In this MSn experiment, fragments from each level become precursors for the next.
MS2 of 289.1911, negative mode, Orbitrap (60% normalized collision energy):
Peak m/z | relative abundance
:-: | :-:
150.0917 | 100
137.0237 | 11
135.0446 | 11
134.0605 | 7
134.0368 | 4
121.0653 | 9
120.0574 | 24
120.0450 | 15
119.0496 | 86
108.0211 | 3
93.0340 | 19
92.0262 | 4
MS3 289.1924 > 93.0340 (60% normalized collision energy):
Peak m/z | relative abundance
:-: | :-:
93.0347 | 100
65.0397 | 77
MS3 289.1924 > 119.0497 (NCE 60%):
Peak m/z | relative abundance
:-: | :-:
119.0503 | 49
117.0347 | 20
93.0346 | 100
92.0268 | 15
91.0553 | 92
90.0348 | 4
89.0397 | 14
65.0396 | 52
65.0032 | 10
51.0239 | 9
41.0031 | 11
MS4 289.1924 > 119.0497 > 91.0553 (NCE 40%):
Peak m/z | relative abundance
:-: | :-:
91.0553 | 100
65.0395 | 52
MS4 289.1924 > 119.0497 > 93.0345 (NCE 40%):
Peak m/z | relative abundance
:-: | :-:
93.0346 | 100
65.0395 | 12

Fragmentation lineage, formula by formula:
C17H25N2O2- -(C11H20N2O)-> C6H5O-
C17H25N2O2- -(C9H18N2O)-> C8H7O- -(CO)-> C7H7-
C17H25N2O2- -(C9H18N2O)-> C8H7O- -(C2H2)-> C6H5O-
ADDUCT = [M-H]-
FORMULA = C17H26N2O2
SMILES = CC(c1cccc(O)c1)N(C)C(=O)NC1CCCCCC1
